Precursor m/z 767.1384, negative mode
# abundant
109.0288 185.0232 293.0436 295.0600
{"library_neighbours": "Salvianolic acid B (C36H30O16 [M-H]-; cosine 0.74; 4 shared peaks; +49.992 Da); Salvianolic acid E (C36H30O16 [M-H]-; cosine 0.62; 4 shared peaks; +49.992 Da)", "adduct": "[M+Cl]-", "formula": "C37H32O16", "groups": "carboxylic acid; ester; phenol; methoxy; benzene ring", "smiles": "COC(=O)C(Cc1ccc(O)c(O)c1)OC(=O)C=Cc1ccc(O)c2c1C(C(=O)OC(Cc1ccc(O)c(O)c1)C(=O)O)C(c1ccc(O)c(O)c1)O2", "name": "9'-Methyl lithospermate B", "instrument": "Orbitrap ID-X", "collision_energy": "60% (normalized)"}
